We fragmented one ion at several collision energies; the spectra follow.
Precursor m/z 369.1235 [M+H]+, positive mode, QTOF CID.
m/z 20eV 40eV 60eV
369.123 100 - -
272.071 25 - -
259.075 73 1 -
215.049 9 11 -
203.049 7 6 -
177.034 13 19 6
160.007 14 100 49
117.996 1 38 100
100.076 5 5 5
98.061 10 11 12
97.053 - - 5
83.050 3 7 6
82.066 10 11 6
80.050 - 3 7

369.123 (C15H21N4O5S+) rules the low-energy spectrum, and 117.996 (C3H4NO2S+) rules the high-energy one.
Q: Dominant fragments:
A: 272.071 C10H14N3O4S+, 259.075 C10H15N2O4S+, 215.049 C8H11N2O3S+, 160.007 C5H6NO3S+, 117.996 C3H4NO2S+, 98.061 C5H8NO+, 82.066 C5H8N+
Q: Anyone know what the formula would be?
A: C15H20N4O5S
Q: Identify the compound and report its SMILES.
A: Cc1noc(C)c1S(=O)(=O)NCC1CCC(c2nc(C3CC3)no2)O1
